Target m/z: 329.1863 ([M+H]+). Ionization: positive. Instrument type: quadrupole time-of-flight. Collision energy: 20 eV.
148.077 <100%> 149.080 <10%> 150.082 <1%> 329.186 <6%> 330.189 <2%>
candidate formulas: C19H24N2O3 (+1.0 ppm), C19H27ClF2 (+6.4 ppm), C17H21FN6 (-6.5 ppm), C14H30FO5P (-7.5 ppm); 37 CHNOPSFCl formulas within 10 ppm
formula: C19H24N2O3
fragments: 148.077 C9H10NO+
name: N-[2-(2,5-dimethoxyphenyl)ethyl]-4-(dimethylamino)benzamide
smiles: COc1ccc(OC)c(CCNC(=O)c2ccc(N(C)C)cc2)c1
